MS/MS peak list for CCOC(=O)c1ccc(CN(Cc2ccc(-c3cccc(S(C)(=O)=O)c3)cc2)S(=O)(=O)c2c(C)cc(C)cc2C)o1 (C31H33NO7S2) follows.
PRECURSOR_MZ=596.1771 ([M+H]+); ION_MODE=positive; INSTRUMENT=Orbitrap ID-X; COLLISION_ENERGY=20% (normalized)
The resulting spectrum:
245.063 : 100 [C14H13O2S+], 153.055 : 92 [C8H9O3+], 183.048 : 6 [C9H11O2S+], 125.023 : 6 [C6H5O3+], 168.065 : 5 [C8H10NO3+], 267.125 : 2, 568.140 : 2, 137.096 : 2
